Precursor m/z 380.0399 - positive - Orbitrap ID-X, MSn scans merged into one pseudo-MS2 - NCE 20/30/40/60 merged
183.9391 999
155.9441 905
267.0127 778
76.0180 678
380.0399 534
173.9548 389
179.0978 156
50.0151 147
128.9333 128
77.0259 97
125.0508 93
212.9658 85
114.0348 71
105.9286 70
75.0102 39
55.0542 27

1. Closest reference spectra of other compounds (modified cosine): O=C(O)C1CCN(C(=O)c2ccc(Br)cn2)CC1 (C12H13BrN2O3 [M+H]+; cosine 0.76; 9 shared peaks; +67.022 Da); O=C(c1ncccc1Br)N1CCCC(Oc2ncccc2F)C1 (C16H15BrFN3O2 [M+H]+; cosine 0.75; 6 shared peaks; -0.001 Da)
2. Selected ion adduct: [M+H]+
3. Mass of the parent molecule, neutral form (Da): 379.0332
4. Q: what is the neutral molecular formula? C16H15BrFN3O2
5. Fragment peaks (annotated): 267.0127 C11H12BrN2O+, 183.9391 C6H3BrNO+, 155.9441 C5H3BrN+
6. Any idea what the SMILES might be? O=C(c1cncc(Br)c1)N1CCC(COc2ccc(F)cn2)C1
